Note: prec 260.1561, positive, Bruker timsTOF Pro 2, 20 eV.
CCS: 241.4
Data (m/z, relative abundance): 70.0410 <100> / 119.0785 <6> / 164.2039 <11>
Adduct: [M+H]+
Neutral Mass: 259.1485
Formula: C15H18FN3
Precursor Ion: C15H19FN3+
Fragments: 70.0410 C2H4N3+
Smiles: CC(C)(C)c1cn(C2CCc3c(F)cccc32)nn1
